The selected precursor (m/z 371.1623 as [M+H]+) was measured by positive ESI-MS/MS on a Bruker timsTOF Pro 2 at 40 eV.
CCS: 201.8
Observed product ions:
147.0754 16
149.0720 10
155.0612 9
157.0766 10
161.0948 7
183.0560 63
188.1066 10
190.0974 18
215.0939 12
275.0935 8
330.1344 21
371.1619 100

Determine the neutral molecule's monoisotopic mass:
370.1542
Precursor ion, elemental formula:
C21H19N6O+
What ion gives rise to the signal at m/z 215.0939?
C11H11N4O+
Precursor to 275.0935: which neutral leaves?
C5H8N2
What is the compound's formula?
C21H18N6O
Output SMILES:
Cc1cc(C)n(-c2ccc(NC(=O)c3cnc(-c4ccccc4)nc3)cn2)n1
